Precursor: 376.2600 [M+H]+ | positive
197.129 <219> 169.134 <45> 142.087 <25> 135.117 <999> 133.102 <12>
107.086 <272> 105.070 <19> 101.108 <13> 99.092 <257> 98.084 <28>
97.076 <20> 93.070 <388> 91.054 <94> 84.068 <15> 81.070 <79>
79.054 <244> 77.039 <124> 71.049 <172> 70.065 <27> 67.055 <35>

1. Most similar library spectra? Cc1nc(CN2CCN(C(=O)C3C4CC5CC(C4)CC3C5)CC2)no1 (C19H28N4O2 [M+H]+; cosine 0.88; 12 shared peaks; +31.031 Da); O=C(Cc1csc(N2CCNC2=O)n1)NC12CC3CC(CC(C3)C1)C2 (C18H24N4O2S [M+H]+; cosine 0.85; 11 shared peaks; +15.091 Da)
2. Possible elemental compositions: C14H33N9OS (-0.4 ppm), C21H33N3O3 (+1.4 ppm), C19H35F2N3S (+2.0 ppm), C21H36ClF2N (+6.1 ppm), C18H34F5NO (-8.9 ppm); 21 CHNOPSFCl formulas within 10 ppm
3. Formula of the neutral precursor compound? C21H33N3O3
4. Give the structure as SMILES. O=C(CN1CCN(C(=O)C2CCCO2)CC1)NC12CC3CC(CC(C3)C1)C2
5. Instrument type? Bruker timsTOF Pro 2
6. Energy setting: 60 eV
7. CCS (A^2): 204.4
